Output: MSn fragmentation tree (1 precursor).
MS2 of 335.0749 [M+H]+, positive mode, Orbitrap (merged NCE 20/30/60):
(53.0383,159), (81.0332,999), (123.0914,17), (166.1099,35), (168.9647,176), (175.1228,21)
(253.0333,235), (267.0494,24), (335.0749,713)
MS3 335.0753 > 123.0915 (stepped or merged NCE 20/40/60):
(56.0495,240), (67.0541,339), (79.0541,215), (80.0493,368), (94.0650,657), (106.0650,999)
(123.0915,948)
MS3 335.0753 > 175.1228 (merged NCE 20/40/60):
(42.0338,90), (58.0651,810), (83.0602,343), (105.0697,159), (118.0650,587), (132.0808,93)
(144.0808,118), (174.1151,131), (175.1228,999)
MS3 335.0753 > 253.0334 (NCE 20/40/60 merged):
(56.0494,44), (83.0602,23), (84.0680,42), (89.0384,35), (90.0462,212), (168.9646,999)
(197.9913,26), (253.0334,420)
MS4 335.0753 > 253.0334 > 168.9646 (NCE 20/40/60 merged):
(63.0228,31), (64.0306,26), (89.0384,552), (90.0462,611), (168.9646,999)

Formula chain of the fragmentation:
C16H20BrN2O+ -(C9H9BrO)-> C7H11N2+
C16H20BrN2O+ -(C5H5BrO)-> C11H15N2+
C16H20BrN2O+ -(C5H6O)-> C11H14BrN2+ -(C4H8N2)-> C7H6Br+
- Chemical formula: C16H19BrN2O
- Propose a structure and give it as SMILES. Brc1ccccc1CN1CCN(Cc2ccco2)CC1
- Name: 1-(2-Bromobenzyl)-4-(2-furylmethyl)piperazine
